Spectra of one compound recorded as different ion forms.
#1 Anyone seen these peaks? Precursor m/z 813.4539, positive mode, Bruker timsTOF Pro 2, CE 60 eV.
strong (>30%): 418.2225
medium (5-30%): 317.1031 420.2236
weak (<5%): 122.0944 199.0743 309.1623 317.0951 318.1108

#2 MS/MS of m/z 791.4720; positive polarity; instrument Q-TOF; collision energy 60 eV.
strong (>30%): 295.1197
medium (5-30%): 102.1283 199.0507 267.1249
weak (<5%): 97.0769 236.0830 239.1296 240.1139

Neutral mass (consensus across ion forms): 395.2323 from 813.4539 as [2M+Na]+, 395.2324 from 791.4720 as [2M+H]+
formula: C22H29N5O2
fragments: from the [2M+Na]+ precursor, 418.2225 C22H29N5NaO2+; 317.1031 C18H13N4O2+; 122.0944 C6H13NNa+
smiles: CCCN(C(=O)c1ccccc1NCc1cc(-c2cnn(C)c2C)no1)C(C)C
